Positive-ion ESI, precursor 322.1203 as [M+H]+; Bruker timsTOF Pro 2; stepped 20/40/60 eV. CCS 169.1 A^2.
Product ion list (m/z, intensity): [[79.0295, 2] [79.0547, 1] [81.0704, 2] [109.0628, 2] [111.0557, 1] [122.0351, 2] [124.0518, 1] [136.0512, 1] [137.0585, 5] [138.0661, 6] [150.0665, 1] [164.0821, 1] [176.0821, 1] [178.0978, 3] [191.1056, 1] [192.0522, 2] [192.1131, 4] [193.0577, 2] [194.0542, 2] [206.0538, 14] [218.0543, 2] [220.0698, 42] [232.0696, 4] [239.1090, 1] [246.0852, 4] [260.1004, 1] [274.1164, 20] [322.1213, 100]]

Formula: C13H18F3N3OS
Smiles: CSCC1CCCN(c2ccc(OCC(F)(F)F)nn2)C1
